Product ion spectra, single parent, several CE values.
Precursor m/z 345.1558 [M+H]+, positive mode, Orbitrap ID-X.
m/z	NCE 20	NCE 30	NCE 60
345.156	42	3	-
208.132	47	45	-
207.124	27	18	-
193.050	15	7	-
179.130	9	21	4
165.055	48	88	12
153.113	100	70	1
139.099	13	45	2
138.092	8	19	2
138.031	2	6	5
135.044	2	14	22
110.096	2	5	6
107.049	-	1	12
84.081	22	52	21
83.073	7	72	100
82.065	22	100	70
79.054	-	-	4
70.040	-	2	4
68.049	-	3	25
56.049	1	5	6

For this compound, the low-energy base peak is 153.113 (C7H13N4+) and the high-energy base peak is 83.073 (C5H9N+).
- Annotate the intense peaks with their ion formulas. 207.124 C10H15N4O+; 193.050 C10H9O4+; 179.130 C9H15N4+; 165.055 C9H9O3+; 153.113 C7H13N4+; 139.099 C8H13NO+; 138.092 C8H12NO+; 135.044 C8H7O2+
- Deduce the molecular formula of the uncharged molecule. C17H20N4O4
- Putative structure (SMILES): CC(Oc1ccc2c(c1)OCO2)C(=O)N1CCC(n2nccn2)CC1
